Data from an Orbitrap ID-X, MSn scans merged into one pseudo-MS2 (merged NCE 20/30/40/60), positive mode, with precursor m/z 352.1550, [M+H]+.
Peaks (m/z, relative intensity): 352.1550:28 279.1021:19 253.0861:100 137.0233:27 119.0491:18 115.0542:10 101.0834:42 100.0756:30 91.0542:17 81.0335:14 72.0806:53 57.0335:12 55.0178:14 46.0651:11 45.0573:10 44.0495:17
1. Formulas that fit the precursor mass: C9H24F2N5O5P (-1.7 ppm), C21H21NO4 (+1.9 ppm), C22H17N5 (-1.9 ppm); 28 CHNOPSFCl formulas within 5 ppm
2. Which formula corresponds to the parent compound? C21H21NO4
3. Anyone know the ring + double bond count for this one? 12
4. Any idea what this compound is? IMT1
5. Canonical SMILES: Cc1ccccc1-c1cc(=O)oc2cc(OC(C)C(=O)N(C)C)ccc12
